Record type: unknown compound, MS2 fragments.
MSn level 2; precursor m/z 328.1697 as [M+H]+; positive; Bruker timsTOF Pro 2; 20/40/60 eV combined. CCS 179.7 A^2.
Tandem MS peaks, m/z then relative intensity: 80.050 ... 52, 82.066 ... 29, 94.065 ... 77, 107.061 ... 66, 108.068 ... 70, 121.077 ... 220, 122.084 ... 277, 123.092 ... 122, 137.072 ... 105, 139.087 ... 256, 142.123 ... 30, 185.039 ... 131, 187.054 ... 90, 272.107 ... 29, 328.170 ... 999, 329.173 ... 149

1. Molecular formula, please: C15H25N3O3S
2. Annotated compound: N,N-dimethyl-5-{[2-(propan-2-yl)-1,4-oxazepan-4-yl]sulfonyl}pyridin-2-amine
3. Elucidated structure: CC(C)C1CN(S(=O)(=O)c2ccc(N(C)C)nc2)CCCO1
